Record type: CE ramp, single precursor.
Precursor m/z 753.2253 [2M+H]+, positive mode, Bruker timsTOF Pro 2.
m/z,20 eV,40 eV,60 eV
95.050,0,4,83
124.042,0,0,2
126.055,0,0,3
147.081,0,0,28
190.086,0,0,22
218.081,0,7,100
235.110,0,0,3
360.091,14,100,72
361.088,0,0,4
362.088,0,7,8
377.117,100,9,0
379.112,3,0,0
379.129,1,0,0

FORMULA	C18H20N2O5S
SMILES	NC(=O)C1CCCC1NC(=O)c1ccc(CS(=O)(=O)c2ccccc2)o1
NAME	5-[(benzenesulfonyl)methyl]-N-(2-carbamoylcyclopentyl)furan-2-carboxamide
